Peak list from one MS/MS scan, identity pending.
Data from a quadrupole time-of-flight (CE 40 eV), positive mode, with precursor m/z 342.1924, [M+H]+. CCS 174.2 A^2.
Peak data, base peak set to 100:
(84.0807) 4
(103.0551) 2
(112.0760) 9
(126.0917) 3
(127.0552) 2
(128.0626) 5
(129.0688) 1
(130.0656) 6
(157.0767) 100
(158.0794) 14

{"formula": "C18H23N5O2", "smiles": "CNC(=O)C1CCN(C(=O)NCc2ccc(-n3cccn3)cc2)CC1"}
